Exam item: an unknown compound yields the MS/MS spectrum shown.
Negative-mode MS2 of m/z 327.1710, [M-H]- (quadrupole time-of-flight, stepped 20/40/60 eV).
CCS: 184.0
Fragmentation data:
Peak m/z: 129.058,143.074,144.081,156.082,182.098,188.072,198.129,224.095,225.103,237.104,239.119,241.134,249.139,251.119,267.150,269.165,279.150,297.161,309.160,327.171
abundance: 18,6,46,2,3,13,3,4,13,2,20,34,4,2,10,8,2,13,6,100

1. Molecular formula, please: C19H24N2O3
2. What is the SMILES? CCc1cccc2[nH]c(C(=O)N3CC(C)(C)OC4COCC43)cc12
